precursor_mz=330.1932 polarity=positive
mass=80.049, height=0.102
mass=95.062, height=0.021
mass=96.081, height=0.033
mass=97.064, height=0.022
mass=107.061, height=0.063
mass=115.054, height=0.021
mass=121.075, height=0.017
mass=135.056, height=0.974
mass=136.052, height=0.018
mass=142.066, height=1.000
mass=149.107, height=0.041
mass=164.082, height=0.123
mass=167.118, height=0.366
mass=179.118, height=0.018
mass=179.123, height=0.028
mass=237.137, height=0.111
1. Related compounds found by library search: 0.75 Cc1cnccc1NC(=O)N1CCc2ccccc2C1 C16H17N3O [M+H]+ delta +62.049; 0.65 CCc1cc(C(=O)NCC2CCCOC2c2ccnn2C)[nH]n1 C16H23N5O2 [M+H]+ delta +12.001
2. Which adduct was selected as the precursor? [M+H]+
3. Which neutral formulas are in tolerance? C17H23N5O2 (+2.3 ppm), C13H28FNO7 (+2.9 ppm), C13H29ClFN3O3 (-6.8 ppm); 27 CHNOPSFCl formulas within 10 ppm
4. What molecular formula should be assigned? C17H23N5O2
5. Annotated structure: CNc1ccc(C(=O)NCC2CCCOC2c2ccnn2C)cn1
6. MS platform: Bruker timsTOF Pro 2
7. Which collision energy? 40 eV
8. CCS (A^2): 180.7
